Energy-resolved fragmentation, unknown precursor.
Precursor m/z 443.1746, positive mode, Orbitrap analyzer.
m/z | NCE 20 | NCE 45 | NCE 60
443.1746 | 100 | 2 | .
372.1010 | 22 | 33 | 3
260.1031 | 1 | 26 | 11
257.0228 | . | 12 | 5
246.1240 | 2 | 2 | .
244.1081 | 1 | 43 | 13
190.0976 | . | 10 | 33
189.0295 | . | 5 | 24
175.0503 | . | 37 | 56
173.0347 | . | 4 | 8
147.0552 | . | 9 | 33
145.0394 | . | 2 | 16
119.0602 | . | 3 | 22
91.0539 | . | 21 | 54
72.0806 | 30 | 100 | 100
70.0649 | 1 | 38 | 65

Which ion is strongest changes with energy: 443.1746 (C22H27N4O4S+) at the low end, 72.0806 (C4H10N+) at the high end.
ADDUCT: [M+H]+
FRAGMENTS: 372.1010 C18H18N3O4S+; 244.1081 C13H14N3O2+; 190.0976 C10H12N3O+; 175.0503 C9H7N2O2+; 147.0552 C8H7N2O+; 145.0394 C8H5N2O+; 119.0602 C7H7N2+; 91.0539 C7H7+
FORMULA: C22H26N4O4S
SMILES: Cc1oc(-c2[nH]ncc2C(=O)N2CCCC2)cc1S(=O)(=O)NCCCc1ccccc1
NAME: 2-METHYL-N-(3-PHENYLPROPYL)-5-[4-(PYRROLIDINE-1-CARBONYL)-1H-PYRAZOL-5-YL]FURAN-3-SULFONAMIDE
